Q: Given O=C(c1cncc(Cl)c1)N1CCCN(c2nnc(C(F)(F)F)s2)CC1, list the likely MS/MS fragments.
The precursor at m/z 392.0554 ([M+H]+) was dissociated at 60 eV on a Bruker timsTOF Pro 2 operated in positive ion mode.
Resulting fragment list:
75.0110=2, 76.0188=13, 84.9845=2, 111.9953=100 <C5H3ClN+>, 139.9902=26 <C6H3ClNO+>
Ion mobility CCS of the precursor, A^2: 177.9
